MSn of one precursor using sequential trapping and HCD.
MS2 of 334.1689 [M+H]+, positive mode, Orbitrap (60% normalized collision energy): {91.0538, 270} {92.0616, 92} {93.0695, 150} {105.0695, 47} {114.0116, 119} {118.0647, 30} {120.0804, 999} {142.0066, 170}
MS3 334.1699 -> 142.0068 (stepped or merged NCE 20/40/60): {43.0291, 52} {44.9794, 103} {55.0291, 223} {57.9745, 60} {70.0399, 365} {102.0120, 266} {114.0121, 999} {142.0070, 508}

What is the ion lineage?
C16H24N5OS+ -(C12H20N2)-> C4H4N3OS+
Give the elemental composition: C16H23N5OS
Elucidated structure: Cc1ccc(CNn2cnnc2SCC(=O)NC(C)(C)C)cc1
